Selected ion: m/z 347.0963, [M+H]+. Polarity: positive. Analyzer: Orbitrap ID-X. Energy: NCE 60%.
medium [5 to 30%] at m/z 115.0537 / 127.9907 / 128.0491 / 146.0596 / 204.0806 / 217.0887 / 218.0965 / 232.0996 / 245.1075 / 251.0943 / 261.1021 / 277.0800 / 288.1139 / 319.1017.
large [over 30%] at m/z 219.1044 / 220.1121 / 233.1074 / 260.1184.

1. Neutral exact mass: 346.0888
2. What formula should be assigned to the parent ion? C19H15N4OS+
3. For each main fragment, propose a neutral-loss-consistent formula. 233.1074 C16H13N2+; 220.1121 C16H14N+; 219.1044 C16H13N+
4. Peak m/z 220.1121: C16H14N+
5. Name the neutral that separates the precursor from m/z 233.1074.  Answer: C3H2N2OS
6. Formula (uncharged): C19H14N4OS
7. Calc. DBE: 15
8. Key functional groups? amide; benzene ring; pyridine
9. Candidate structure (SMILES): Cc1ccccc1-c1cc(C(=O)Nc2nncs2)c2ccccc2n1
10. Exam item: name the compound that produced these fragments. 2-(2-methylphenyl)-N-(1,3,4-thiadiazol-2-yl)quinoline-4-carboxamide
